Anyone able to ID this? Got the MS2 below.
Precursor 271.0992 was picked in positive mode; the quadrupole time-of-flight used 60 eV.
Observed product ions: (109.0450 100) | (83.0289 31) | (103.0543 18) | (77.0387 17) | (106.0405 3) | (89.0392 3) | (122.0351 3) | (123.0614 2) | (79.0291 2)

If [M+H]+ is correct, the neutral compound is 271.0992 - 1.0073 = 270.0919 Da.
Elemental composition C14H11FN4O (+0.9 ppm, RDBE 11), picked from 27 formulas within 10 ppm.
Fragments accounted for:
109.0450 C7H6F+, loss of C7H6N4O; fluorobenzyl
103.0543 C8H7+, loss of C6H5FN4O
77.0387 C6H5+, loss of C8H7FN4O; phenyl
Substructure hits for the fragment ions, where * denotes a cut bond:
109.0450 *Cc1ccc(F)cc1
103.0543 *CCc1ccc(*)cc1
77.0387 *c1ccc(*)cc1
These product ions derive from Fc1ccc(CCc2nc(-c3cnccn3)no2)cc1, molecular formula C14H11FN4O.
Caveat: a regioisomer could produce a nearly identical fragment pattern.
